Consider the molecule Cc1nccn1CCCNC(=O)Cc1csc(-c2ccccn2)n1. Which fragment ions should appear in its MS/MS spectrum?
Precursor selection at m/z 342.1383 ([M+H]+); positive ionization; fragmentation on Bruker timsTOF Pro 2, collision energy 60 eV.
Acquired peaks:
Short [<5%]	131.0606
Medium [5-30%]	70.9956	105.0453	202.0438	203.0296
Tall [>30%]	175.0329
